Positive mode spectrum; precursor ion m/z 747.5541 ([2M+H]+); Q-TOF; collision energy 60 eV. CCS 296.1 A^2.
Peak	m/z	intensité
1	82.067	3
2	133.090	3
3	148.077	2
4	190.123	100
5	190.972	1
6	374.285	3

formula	C22H35N3O2
fragments	190.123 C12H16NO+, 133.090 C9H11N+
rdbe	7
smiles	CCCN(CC)c1ccc(C(=O)N2CCN(CC3CCOCC3)CC2)cc1
name	N-ethyl-4-{4-[(oxan-4-yl)methyl]piperazine-1-carbonyl}-N-propylaniline
